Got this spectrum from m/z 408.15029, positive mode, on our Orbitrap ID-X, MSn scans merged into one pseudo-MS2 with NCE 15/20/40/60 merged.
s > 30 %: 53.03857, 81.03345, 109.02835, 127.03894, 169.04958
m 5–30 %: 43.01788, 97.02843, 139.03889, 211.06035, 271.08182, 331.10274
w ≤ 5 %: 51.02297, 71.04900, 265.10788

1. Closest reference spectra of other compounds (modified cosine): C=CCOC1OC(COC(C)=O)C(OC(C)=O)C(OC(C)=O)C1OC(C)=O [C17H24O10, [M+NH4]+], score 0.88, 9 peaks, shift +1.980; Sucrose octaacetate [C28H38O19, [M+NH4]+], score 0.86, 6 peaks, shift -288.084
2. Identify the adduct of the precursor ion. [M+NH4]+
3. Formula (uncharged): C16H22O11
4. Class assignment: Carboxylic acids and derivatives
5. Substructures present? ester
6. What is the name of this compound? beta-D-Glucose pentaacetate
7. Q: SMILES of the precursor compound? C(C)(=O)OCC1OC(OC(C)=O)C(OC(C)=O)C(OC(C)=O)C1OC(C)=O
8. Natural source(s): Wendlandia tinctoria
